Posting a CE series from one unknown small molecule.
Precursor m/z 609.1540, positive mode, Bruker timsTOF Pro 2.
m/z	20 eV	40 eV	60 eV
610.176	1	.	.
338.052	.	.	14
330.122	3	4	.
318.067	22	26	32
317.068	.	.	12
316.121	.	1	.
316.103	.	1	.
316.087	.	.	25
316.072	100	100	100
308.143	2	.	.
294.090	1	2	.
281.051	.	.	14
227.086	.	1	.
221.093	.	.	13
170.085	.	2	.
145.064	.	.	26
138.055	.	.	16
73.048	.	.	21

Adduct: [2M+Na]+
Fragments: 221.093 C14H14NaO+, 145.064 C10H9O+, 138.055 C7H8NO2+
Formula: C15H16ClNO3
Smiles: c1(Cl)ccccc1C1CC1C(=O)N1CCCC1C(=O)O
